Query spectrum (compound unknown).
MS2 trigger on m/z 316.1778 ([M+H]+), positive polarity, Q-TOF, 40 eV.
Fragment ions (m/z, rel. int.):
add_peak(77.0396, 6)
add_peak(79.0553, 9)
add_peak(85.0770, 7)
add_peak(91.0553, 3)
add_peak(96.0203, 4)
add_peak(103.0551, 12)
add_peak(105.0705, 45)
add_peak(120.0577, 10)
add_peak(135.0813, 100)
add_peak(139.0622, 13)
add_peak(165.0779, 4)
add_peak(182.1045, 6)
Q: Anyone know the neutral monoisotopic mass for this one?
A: 315.1695
Q: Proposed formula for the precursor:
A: C16H22N5O2+
Q: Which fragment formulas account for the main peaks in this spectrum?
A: 139.0622 C5H7N4O+; 135.0813 C9H11O+; 105.0705 C8H9+
Q: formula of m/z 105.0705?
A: C8H9+
Q: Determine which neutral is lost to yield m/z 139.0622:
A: C11H15NO
Q: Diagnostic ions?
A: 91.0553 = benzyl/tropylium; 77.0396 = phenyl
Q: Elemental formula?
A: C16H21N5O2
Q: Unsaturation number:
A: 9
Q: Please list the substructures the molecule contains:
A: amide, methoxy, tertiary amine, benzene ring, piperazine
Q: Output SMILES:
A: COc1cccc(C(C)N2CCN(C(=O)c3c[nH]nn3)CC2)c1
